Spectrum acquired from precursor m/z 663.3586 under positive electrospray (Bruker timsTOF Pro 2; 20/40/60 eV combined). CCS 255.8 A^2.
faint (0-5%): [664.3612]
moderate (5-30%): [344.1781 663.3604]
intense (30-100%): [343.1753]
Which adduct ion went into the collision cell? [2M+Na]+
Molecular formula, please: C16H24N4O3
